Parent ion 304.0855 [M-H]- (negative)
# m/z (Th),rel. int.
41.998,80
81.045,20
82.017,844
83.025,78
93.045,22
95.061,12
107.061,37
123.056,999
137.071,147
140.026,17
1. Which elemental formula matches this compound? C15H16ClN3O2
2. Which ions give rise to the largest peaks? 123.056 C6H7N2O-; 107.061 C6H7N2-; 41.998 CNO-
3. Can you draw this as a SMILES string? Cc1ccc(NC(=O)Cn2cnc(C)c(C)c2=O)cc1Cl
4. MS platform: Orbitrap ID-X
5. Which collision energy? NCE 60
